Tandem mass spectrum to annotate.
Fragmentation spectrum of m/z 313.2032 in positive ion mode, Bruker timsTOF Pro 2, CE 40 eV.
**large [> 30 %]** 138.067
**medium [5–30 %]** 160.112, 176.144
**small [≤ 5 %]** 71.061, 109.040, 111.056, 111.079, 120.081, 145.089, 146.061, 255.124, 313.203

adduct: [M+H]+
formula: C18H24N4O
smiles: Cc1nn(C)c(N)c1C(=O)N1CC(C(C)(C)C)c2ccccc21
